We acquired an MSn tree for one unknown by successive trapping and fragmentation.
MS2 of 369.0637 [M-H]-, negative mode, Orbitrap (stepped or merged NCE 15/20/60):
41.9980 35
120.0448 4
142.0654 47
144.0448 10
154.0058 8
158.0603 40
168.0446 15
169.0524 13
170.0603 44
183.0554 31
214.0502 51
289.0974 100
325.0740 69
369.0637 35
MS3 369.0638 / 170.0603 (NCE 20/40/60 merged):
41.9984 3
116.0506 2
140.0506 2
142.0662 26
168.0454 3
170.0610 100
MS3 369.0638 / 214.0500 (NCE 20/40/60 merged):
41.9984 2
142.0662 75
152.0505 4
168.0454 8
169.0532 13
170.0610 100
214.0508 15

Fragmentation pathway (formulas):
C19H14ClN2O4-, minus C8H6ClNO3 gives C11H8NO-
C19H14ClN2O4-, minus C7H6ClNO gives C12H8NO3-
Question: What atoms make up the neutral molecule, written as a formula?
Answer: C19H15ClN2O4
Question: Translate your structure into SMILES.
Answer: OC(=O)C(Cc1cc(=O)[nH]c2ccccc12)NC(=O)c1ccccc1Cl
